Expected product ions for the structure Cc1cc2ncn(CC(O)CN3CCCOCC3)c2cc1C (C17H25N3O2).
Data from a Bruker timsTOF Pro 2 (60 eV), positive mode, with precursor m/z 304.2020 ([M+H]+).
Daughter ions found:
70.067 30 C4H8N+
72.081 70 C4H10N+
86.060 35 C4H8NO+
96.082 5 C6H10N+
100.077 6 C5H10NO+
114.092 100 C6H12NO+
131.058 9
145.077 6 C9H9N2+
146.085 18 C9H10N2+
147.093 7 C9H11N2+
158.117 16 C8H16NO2+
159.093 6 C10H11N2+
